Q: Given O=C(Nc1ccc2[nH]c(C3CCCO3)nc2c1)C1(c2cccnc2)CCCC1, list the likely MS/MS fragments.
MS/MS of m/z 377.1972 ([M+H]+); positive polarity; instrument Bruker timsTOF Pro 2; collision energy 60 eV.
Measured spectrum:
212.0817 (39) = C12H10N3O+, 203.1059 (104), 186.1036 (100) = C11H12N3+, 185.0950 (439), 184.0874 (88) = C11H10N3+, 173.0951 (107), 172.0871 (92) = C10H10N3+, 171.0785 (45), 170.0721 (50) = C10H8N3+, 147.0791 (46), 146.0971 (1000) = C10H12N+, 144.0808 (82) = C10H10N+, 132.0811 (67) = C9H10N+, 131.0731 (54) = C9H9N+, 130.0655 (58) = C9H8N+, 119.0731 (443) = C8H9N+, 118.0655 (358) = C8H8N+, 117.0574 (60) = C8H7N+, 106.0651 (34) = C7H8N+, 92.0500 (265) = C6H6N+
